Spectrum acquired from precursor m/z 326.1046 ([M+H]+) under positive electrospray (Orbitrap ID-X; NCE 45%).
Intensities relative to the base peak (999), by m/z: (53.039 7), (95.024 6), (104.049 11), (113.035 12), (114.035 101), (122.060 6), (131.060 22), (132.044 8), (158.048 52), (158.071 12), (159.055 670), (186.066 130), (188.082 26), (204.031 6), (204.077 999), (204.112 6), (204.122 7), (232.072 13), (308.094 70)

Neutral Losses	H2O (water) to 308.094
Formula	C16H12FN5O2
Smiles	Cc1cc(Oc2cncnc2)cc(C(=O)Nc2ccc(F)cn2)n1
Name	Auglurant
